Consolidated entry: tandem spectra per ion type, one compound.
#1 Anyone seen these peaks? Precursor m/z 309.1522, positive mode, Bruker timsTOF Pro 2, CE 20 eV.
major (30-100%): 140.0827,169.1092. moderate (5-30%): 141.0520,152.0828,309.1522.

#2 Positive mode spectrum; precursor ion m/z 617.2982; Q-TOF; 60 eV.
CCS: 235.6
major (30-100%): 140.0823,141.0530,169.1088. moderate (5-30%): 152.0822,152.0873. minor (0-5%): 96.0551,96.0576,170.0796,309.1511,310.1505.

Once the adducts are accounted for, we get 308.1449 from 309.1522 as [M+H]+, 308.1455 from 617.2982 as [2M+H]+.
What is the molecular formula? C15H18F2N4O
Which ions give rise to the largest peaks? from the [2M+H]+ precursor, 169.1088 C7H13N4O+, 152.0873 C9H11FN+, 152.0822 C7H10N3O+, 140.0823 C6H10N3O+, 96.0551 C4H6N3+
Propose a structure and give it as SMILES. CC(NCc1nnc2n1CCOCC2)c1ccc(F)cc1F
